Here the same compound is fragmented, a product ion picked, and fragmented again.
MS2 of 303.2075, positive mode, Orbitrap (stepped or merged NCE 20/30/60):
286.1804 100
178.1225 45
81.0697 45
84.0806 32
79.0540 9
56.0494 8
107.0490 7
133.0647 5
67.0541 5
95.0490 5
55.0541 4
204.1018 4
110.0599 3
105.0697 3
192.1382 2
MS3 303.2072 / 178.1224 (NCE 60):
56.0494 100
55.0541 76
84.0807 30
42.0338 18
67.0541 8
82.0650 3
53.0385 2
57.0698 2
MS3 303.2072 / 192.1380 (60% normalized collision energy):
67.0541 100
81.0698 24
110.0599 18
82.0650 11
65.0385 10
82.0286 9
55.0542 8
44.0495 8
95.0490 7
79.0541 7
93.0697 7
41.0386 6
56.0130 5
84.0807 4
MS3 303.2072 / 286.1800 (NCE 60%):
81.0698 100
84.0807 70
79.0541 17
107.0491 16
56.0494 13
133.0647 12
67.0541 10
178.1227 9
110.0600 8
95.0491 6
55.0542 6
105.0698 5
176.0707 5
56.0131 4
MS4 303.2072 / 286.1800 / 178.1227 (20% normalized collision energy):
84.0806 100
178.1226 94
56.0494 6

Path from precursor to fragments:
C18H27N2O2+, minus C7H11NO gives C11H16NO+
C18H27N2O2+, minus C6H9NO gives C12H18NO+
C18H27N2O2+, minus H3N gives C18H24NO2+, minus C7H8O gives C11H16NO+
adduct: [M+H]+
formula: C18H26N2O2
smiles: NC1CCC(C(=O)N2CCC(Oc3ccccc3)CC2)CC1
